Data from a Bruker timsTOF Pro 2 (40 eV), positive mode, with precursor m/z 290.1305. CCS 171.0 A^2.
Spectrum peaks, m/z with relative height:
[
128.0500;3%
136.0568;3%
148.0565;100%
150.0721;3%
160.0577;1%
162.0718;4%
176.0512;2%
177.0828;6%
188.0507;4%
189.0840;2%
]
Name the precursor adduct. [M+H]+
Proposed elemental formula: C15H16FN3O2
Canonical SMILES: CCN1CN(C(=O)Cc2c[nH]c3cc(F)ccc23)CC1=O
